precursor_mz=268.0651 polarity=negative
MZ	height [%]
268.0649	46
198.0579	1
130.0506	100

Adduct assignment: [M-H]-
Molecular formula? C12H15NO4S
Assign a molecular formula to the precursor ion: C12H14NO4S-
Give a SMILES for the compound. O=C(O)C1CN(C(=O)CCc2cccs2)CCO1
MS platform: Bruker timsTOF Pro 2
Energy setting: 20 eV
CCS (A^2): 161.1
